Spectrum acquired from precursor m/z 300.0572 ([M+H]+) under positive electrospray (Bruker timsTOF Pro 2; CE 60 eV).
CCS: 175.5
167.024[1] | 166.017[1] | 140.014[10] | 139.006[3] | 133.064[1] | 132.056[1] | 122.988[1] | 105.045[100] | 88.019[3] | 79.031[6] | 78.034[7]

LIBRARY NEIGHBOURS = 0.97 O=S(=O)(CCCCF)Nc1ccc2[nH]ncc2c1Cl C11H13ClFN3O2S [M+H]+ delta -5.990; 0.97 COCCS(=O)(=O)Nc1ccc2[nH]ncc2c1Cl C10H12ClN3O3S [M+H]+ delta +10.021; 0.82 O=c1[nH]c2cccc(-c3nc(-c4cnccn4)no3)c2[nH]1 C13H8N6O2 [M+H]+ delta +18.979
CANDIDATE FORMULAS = C12H14ClN3O2S (+1.3 ppm), C8H4F3N9O (+2.8 ppm), C8H7F2N9S (-4.7 ppm); 55 CHNOPSFCl formulas within 10 ppm
FORMULA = C12H14ClN3O2S
SMILES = O=S(=O)(CCCC=C)Nc1ccc2[nH]ncc2c1Cl
